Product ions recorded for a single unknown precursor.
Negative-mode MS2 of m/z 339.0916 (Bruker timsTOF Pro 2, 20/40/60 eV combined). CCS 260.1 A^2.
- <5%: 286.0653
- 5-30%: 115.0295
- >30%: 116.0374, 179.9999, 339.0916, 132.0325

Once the [M-H]- adduct is accounted for, M = 339.0916 + 1.0073 = 340.0989 Da.
Formula: C17H16N4O2S, -1.5 ppm, RDBE 12 (one of 88 candidates at 10 ppm).
Assigned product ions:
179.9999 C7H4N2O2S-, loss of C10H11N2
116.0374 C7H4N2-, loss of C10H11N2O2S
115.0295 C7H3N2-, loss of C10H12N2O2S
Annotation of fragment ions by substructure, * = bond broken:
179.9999 *S(=O)(=O)c1c[nH]c2ncccc12
116.0374 *c1c[nH]c2ncccc12
115.0295 *c1c[nH]c2ncccc12
Compound: Cc1cccc(N(CCC#N)S(=O)(=O)c2c[nH]c3ncccc23)c1; Formula: C17H16N4O2S
